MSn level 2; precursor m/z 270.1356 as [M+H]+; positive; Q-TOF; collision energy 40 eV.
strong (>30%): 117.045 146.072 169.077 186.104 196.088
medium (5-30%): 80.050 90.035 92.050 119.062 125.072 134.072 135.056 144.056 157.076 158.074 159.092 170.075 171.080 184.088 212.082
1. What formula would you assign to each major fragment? 169.077 C11H9N2+; 146.072 C8H8N3+; 117.045 C7H5N2+
2. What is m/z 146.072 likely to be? C8H8N3+
3. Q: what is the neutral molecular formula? C14H15N5O
4. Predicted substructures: aniline nitrogen, nitrile, pyridine, pyrrolidine
5. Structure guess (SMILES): Cc1noc(C2CCN(c3nccc(C)c3C#N)C2)n1
